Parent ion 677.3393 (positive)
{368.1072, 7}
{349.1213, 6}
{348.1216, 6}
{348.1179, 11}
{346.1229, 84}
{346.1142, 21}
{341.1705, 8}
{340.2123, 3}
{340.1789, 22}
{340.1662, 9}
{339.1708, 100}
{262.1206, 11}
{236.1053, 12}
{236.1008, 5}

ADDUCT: [2M+H]+
FORMULA: C17H26N2O3S
INSTRUMENT: Bruker timsTOF Pro 2
COLLISION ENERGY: 20 eV
